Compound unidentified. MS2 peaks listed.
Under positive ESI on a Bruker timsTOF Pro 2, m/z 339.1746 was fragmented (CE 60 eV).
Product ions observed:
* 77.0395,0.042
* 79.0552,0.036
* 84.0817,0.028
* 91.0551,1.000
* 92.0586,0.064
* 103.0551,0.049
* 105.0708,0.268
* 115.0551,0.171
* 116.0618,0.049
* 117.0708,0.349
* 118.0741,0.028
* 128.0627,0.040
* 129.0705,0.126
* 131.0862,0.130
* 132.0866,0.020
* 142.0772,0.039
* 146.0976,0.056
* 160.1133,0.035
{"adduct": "[M+H]+", "formula": "C17H26N2O3S", "smiles": "CCS(=O)(=O)CCNC(=O)N1CCCC(c2ccccc2)CC1"}
